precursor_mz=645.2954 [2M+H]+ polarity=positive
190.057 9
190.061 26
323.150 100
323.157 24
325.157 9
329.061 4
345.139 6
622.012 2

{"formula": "C18H18N4O2", "fragments": "323.150 C18H19N4O2+, 190.061 C9H8N3O2+", "rdbe": "12", "smiles": "Cc1[nH]c2ccnn2c(=O)c1CC(=O)Nc1ccc2c(c1)CCC2", "instrument": "Bruker timsTOF Pro 2", "collision_energy": "20 eV", "ccs": "241.3"}
